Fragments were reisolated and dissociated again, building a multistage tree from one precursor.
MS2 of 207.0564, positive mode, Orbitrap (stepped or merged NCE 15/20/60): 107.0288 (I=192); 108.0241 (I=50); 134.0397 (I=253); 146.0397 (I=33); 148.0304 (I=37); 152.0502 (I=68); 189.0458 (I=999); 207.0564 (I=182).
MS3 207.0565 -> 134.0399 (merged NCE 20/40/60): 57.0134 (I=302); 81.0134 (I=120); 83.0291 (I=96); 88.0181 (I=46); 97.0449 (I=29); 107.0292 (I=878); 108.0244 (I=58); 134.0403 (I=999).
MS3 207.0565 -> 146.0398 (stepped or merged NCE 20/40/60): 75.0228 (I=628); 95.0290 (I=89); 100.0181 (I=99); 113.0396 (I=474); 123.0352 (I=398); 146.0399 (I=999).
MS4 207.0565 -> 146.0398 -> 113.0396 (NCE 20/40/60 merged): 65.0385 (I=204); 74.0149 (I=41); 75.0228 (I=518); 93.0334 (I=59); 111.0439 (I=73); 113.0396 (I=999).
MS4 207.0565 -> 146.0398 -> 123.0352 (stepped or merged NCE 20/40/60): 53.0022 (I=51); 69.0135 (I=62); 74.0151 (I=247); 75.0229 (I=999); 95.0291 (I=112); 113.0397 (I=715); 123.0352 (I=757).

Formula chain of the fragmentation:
C10H8FN2O2+ -(CH3NO2)-> C9H5FN+
By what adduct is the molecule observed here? [M+H]+
Deduce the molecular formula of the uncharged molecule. C10H7FN2O2
Candidate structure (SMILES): O=C(O)c1cc(F)ccc1-n1cccn1
Which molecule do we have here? 5-FLUORO-2-(1H-PYRAZOL-1-YL)BENZOIC ACID
